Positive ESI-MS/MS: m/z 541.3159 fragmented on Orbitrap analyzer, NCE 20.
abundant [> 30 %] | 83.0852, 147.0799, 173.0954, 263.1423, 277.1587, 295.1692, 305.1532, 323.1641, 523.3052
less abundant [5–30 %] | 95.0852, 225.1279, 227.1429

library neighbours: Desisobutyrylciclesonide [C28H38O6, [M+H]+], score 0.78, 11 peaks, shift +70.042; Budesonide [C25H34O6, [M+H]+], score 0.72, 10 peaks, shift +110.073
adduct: [M+H]+
formula: C32H44O7
precursor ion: C32H45O7+
class: Pregnane steroids
groups: ester; ketone; alcohol; steroid-type tetracycle
name: Ciclesonide
smiles: CC(C)C(=O)OCC(=O)C12OC(C3CCCCC3)OC1CC1C3CCC4=CC(=O)C=CC4(C)C3C(O)CC12C
